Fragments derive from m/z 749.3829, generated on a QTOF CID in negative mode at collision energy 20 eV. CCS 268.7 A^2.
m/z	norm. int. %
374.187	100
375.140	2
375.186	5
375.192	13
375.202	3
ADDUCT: [2M-H]-
NEUTRAL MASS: 375.1947
FORMULA: C23H25N3O2
